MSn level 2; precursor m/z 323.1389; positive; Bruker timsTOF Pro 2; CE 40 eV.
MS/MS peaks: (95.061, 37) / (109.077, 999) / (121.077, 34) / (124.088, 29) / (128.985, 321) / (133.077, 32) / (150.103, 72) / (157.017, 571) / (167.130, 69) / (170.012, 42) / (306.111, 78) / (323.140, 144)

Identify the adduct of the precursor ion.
[M+H]+
Dominant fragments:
306.111 C14H17ClN5O+; 157.017 C6H6ClN2O+; 150.103 C8H12N3+; 128.985 C4H2ClN2O+; 109.077 C6H9N2+
What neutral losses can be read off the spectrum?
H3N (ammonia) to 306.111
Best-fit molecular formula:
C14H19ClN6O
Rings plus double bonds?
8
Does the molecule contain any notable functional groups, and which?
amide, primary amine, pyrrolidine, imidazole, pyrazole, aryl chloride
Predicted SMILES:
CCn1ncc(Cl)c1C(=O)N1CC(N)C(c2cncn2C)C1
What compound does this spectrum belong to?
rac-(3R,4S)-1-(4-chloro-1-ethyl-1H-pyrazole-5-carbonyl)-4-(1-methyl-1H-imidazol-5-yl)pyrrolidin-3-amine
